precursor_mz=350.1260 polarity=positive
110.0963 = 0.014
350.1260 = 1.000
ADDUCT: [M+H]+
CANDIDATE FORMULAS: C11H21ClN7O2P (+1.2 ppm), C17H20ClN3O3 (-1.7 ppm), C11H20F4N3O3P (+2.5 ppm), C16H17F2N5S (+4.2 ppm), C9H25FN5O2PS2 (+4.6 ppm); 39 CHNOPSFCl formulas within 5 ppm
FORMULA: C17H20ClN3O3
CLASS: Benzoxazines / Benzoxazinones
SMILES: C1CN2CCC1C(NC(=O)c1cc(Cl)cc3c1OCC(=O)N3C)C2
NAME: Azasetron
INSTRUMENT: Orbitrap ID-X
COLLISION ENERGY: 20% (normalized)
